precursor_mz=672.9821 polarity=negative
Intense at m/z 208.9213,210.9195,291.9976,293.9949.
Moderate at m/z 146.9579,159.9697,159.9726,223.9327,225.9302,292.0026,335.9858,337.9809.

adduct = [2M-H]-
formula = C12H13Cl2NO4S
precursor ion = C24H25Cl4N2O8S2-
fragments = 291.9976 C11H12Cl2NO2S-
smiles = Clc1cc(Cl)cc(S(=O)(=O)N2CCC(C(=O)O)CC2)c1
instrument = Bruker timsTOF Pro 2
collision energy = 60 eV
ccs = 225.9
